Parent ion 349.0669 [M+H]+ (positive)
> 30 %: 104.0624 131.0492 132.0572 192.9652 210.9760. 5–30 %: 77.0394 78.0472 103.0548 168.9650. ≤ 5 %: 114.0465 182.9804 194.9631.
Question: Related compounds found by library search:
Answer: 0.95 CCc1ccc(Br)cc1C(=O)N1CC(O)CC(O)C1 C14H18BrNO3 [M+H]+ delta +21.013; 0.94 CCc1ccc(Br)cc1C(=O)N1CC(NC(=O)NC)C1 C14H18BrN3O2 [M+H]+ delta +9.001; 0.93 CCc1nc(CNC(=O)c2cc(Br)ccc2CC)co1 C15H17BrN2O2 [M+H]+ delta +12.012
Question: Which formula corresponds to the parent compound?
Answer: C15H17BrN4O
Question: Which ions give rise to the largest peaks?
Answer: 210.9760 C9H8BrO+, 192.9652 C9H6Br+, 182.9804 C8H8Br+, 168.9650 C7H6Br+, 131.0492 C9H7O+, 104.0624 C8H8+, 103.0548 C8H7+, 77.0394 C6H5+
Question: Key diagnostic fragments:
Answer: 77.0394 = phenyl
Question: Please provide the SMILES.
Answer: CCc1ccc(Br)cc1C(=O)N1CCCn2nncc2C1
Question: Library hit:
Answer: 5-(5-bromo-2-ethylbenzoyl)-4H,5H,6H,7H,8H-[1,2,3]triazolo[1,5-a][1,4]diazepine
Question: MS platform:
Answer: Bruker timsTOF Pro 2
Question: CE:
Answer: 60 eV
Question: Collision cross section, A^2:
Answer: 176.1
